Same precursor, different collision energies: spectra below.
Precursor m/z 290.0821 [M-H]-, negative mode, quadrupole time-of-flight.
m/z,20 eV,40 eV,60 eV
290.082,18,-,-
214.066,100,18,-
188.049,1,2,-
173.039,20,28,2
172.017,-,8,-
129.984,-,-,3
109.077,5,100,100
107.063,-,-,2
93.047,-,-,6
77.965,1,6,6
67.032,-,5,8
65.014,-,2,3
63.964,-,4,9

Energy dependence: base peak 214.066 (C8H12N3O2S-) at low CE -> 109.077 (C6H9N2-) at high CE.
Fragments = 214.066 C8H12N3O2S-; 173.039 C6H9N2O2S-; 109.077 C6H9N2-
Formula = C10H17N3O5S
Smiles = COCC(NS(=O)(=O)c1cnn(C(C)C)c1)C(=O)O
